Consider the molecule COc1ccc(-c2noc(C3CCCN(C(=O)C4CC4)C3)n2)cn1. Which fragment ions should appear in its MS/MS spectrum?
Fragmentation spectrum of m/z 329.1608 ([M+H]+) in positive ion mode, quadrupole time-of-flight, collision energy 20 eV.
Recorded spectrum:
1) 69.0340 [4]
2) 84.0811 [20]
3) 112.0765 [29]
4) 150.0669 [9]
5) 152.1077 [53]
6) 180.1026 [100]
7) 261.1345 [30]
8) 329.1608 [51]
